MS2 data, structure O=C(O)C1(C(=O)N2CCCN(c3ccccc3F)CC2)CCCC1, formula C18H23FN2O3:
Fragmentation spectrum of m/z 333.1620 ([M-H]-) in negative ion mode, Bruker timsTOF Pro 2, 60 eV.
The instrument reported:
83.9827 <0.021>
90.0330 <0.462> C6H4N-
110.0412 <0.397> C6H5FN-
116.0504 <1.000> C8H6N-
